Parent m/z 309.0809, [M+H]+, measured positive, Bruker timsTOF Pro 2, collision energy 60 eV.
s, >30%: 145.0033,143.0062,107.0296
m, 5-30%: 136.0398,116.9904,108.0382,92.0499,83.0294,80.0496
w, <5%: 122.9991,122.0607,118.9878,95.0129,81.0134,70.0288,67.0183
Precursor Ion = C15H15ClFN2O2+
Fragments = 143.0062 C7H5ClF+, 136.0398 C7H6NO2+, 108.0382 C7H5F+, 107.0296 C7H4F+, 92.0499 C6H6N+, 80.0496 C5H6N+
Formula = C15H14ClFN2O2
Groups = amide; benzene ring; pyridine; aryl fluoride; aryl chloride
Smiles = Cc1cc(=O)c(C(=O)N(C)Cc2ccc(Cl)c(F)c2)c[nH]1
